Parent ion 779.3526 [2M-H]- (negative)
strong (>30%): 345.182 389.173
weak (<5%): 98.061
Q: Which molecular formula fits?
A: C20H26N2O6
Q: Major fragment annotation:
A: 389.173 C20H25N2O6-, 345.182 C19H25N2O4-, 98.061 C5H8NO-
Q: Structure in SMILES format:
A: COc1ccc(C(=O)N2CCC(NC(=O)C3(C(=O)O)CCC3)CC2)c(OC)c1
Q: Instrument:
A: Bruker timsTOF Pro 2
Q: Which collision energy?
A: 40 eV
Q: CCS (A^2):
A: 272.3
